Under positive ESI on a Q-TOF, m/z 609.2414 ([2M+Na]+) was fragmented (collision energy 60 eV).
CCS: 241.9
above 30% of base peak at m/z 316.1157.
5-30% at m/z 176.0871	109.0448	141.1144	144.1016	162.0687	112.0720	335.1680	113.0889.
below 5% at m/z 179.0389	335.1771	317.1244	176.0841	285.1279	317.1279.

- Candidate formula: C15H19NO5
- SMILES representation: COC1CCCC1NC(=O)c1ccc(OCC(=O)O)cc1
